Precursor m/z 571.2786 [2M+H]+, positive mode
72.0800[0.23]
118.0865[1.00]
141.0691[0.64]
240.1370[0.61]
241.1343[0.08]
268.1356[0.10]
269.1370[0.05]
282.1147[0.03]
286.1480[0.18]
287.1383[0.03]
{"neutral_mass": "285.1365", "formula": "C17H19NO3", "smiles": "CC(C)C(NC(=O)Cc1cccc2ccccc12)C(=O)O", "instrument": "Bruker timsTOF Pro 2", "collision_energy": "40 eV"}
